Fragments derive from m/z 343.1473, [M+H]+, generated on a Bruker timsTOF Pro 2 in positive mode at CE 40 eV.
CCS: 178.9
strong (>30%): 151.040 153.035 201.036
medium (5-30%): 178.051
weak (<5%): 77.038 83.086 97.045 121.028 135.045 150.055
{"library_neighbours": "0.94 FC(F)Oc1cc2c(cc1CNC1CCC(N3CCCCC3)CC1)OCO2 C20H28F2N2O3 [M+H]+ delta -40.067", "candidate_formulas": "C11H26N4O4S2 (+1.4 ppm), C19H19F5 (-2.0 ppm), C16H20F2N2O4 (+2.7 ppm), C13H25Cl2FN4O (+3.2 ppm), C17H21F3N2S (+6.6 ppm); 66 CHNOPSFCl formulas within 10 ppm", "formula": "C16H20F2N2O4", "smiles": "O=C(NCc1cc2c(cc1OC(F)F)OCO2)NC1CCCCC1"}
